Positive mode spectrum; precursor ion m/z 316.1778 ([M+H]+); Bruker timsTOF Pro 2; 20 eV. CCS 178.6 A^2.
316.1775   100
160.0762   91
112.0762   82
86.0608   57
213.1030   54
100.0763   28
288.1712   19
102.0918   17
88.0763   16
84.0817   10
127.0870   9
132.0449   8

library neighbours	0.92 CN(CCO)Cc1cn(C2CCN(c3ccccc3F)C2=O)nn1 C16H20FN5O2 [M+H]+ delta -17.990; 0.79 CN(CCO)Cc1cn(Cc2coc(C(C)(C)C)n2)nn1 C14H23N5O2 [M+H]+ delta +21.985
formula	C16H21N5O2
smiles	CN(CCO)Cc1cn(C2CCN(c3ccccc3)C2=O)nn1
